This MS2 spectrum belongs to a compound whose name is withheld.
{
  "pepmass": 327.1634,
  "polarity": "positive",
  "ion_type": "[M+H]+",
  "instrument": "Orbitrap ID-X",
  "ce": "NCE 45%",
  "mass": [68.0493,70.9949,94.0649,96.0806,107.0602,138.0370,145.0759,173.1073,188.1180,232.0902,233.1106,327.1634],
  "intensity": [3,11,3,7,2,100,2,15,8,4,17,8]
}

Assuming [M+H]+, what neutral mass results? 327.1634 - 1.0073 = 326.1561 Da.
My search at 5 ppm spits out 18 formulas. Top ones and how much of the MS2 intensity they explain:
C8H20F2N10S 0.0 ppm, 100%
C18H22N4S -1.2 ppm, 100%
C15H23FN4OS -4.7 ppm, 100%
Candidate C18H22N4S preferred (-1.2 ppm, RDBE 10); candidates such as C8H20F2N10S achieve the same coverage only with more heteroatom kinds.
Going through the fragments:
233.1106 C13H17N2S+, loss of C5H6N2
188.1180 C11H14N3+, loss of C7H9NS
173.1073 C11H13N2+, loss of C7H10N2S
138.0370 C7H8NS+, loss of C11H15N3
96.0806 C6H10N+, loss of C12H13N3S
Bond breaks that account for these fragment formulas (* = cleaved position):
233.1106 *CC1CCN(Cc2csc(C3CC3)n2)C1C*
188.1180 *N1CCC2CN(c3ccccn3)CC21
173.1073 *CCC1CN(c2ccccn2)CC1*
138.0370 *Cc1csc(C2CC2)n1
ID: c1ccc(N2CC3CCN(Cc4csc(C5CC5)n4)C3C2)nc1  FORMULA: C18H22N4S
